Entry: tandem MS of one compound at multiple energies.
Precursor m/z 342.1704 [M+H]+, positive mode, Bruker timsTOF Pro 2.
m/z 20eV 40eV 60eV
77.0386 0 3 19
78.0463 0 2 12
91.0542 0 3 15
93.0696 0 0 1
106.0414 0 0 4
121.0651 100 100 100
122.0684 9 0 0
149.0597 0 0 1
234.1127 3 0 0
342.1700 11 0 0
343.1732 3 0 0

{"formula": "C20H23NO4", "smiles": "CCN(Cc1ccc(OC)cc1)C(=O)Cc1ccc2c(c1)OCCO2"}
